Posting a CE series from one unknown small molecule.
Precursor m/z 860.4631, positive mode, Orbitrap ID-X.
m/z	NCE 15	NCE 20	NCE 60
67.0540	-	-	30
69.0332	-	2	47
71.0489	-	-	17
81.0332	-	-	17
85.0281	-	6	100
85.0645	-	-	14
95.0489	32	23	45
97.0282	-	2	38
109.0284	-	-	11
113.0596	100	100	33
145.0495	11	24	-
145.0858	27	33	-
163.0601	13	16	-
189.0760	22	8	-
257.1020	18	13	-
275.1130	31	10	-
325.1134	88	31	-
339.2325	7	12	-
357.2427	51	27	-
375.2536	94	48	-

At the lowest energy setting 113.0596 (C6H9O2+) is the base peak; at the highest, 85.0281 (C4H5O2+) is.
Name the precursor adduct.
[M+NH4]+
Identify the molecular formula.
C42H66O17
What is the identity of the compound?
Echujin
Elucidated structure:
C1(OCC2OC(OC3C(C)OC(OC4CCC5(C)C(CCC6C5CCC5(C)C(C7=CC(=O)OC7)CCC65O)C4)CC3OC)C(O)C(O)C2O)OC(CO)C(O)C(O)C1O
